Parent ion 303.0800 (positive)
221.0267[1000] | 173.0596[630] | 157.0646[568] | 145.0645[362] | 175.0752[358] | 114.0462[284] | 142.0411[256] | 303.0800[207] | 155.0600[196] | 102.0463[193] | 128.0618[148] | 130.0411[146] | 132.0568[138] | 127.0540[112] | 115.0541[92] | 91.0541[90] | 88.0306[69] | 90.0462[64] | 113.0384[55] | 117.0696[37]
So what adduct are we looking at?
[M+H]+
Which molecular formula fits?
C15H14N2O3S
Formula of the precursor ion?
C15H15N2O3S+
Best-matching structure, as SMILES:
COc1ccc(S(=O)(=O)n2cnc(C)c2)c2ccccc12
Instrument:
Orbitrap ID-X, MSn scans merged into one pseudo-MS2
Collision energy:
stepped or merged NCE 15/20/40/60
